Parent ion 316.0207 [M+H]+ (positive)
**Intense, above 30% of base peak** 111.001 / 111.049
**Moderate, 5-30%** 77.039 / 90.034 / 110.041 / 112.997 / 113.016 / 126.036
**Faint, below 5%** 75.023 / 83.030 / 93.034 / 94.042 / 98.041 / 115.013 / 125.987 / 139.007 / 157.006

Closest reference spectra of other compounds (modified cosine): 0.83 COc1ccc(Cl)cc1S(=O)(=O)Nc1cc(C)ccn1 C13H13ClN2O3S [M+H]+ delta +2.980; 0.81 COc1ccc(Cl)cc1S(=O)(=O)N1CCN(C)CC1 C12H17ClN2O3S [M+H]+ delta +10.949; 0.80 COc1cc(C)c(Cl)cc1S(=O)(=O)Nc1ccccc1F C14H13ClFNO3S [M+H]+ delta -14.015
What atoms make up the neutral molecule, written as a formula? C13H11ClFNO3S
Which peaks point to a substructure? 77.039 = phenyl
Any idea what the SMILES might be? COc1ccc(Cl)cc1S(=O)(=O)Nc1ccccc1F
MS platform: Bruker timsTOF Pro 2
Energy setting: 40 eV
Collision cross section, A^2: 163.7
